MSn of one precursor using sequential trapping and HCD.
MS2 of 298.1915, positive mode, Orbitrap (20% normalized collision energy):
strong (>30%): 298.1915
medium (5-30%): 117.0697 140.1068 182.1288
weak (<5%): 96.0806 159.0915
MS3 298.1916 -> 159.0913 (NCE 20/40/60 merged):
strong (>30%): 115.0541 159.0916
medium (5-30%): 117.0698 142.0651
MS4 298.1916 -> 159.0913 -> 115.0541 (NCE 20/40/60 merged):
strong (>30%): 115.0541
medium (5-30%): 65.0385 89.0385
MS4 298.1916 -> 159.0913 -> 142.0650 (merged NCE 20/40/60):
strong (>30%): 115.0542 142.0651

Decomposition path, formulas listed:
C18H24N3O+ -(C8H13NO)-> C10H11N2+ -(CH4N2)-> C9H7+
C18H24N3O+ -(C8H13NO)-> C10H11N2+ -(H3N)-> C10H8N+
Adduct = [M+H]+
Formula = C18H23N3O
Smiles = c1ccc2c(c1)CCC2c1noc(CCC2CCCNC2)n1
